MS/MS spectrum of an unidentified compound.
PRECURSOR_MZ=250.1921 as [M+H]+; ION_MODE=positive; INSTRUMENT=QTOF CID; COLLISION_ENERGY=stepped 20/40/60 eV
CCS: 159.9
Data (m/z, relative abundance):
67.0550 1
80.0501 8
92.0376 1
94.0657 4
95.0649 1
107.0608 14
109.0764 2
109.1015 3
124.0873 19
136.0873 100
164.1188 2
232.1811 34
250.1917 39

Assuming [M+H]+, what neutral mass results? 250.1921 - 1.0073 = 249.1848 Da.
Got 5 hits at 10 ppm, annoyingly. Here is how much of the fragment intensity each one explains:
C11H24FN3O2 -1.7 ppm, 0%
C14H23N3O +2.9 ppm, 99%
C7H20FN9 +9.0 ppm, 3%
For C14H23N3O, m/z 232.1811 corresponds to C14H22N3+; C7H20FN9 offers no such fragment.
Going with C14H23N3O here - most fragments fit it, +2.9 ppm off, RDBE 5.
How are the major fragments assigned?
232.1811 C14H22N3+, loss of water (H2O)
136.0873 C7H10N3+, loss of C7H14O
124.0873 C6H10N3+, loss of C8H14O
107.0608 C6H7N2+, loss of C8H17NO
94.0657 C6H8N+, loss of C8H16N2O
80.0501 C5H6N+, loss of C9H18N2O
Fragment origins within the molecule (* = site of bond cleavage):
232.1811 *C1CCCCC1(C)CNc1ncc(C)c(C)n1
136.0873 *CNc1ncc(C)c(C)n1
124.0873 *Nc1ncc(C)c(C)n1
107.0608 *c1ncc(C)c(C)n1
Output: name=2-{[(4,5-dimethylpyrimidin-2-yl)amino]methyl}-2-methylcyclohexan-1-ol; formula=C14H23N3O; smiles=Cc1cnc(NCC2(C)CCCCC2O)nc1C
Be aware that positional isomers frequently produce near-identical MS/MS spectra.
